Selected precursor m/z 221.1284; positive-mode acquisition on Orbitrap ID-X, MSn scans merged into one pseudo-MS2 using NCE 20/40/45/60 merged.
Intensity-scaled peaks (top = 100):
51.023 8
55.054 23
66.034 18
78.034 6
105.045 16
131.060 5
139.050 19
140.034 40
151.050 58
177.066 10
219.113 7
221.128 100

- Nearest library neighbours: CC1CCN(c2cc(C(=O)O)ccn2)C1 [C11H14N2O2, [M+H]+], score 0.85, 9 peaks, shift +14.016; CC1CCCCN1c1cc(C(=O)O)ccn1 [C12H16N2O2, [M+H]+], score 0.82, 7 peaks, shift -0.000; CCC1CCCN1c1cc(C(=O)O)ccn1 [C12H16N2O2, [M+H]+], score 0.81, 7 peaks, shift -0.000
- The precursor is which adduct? [M+H]+
- Possible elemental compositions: C12H16N2O2 (-0.2 ppm), C7H17ClN6 (+3.6 ppm)
- Deduce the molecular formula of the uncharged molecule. C12H16N2O2
- Annotate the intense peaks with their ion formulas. 177.066 C9H9N2O2+, 151.050 C7H7N2O2+, 139.050 C6H7N2O2+, 105.045 C6H5N2+, 55.054 C4H7+
- If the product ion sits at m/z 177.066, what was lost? C3H8
- Structure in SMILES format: CC1CCCN(c2cc(C(=O)O)ccn2)C1
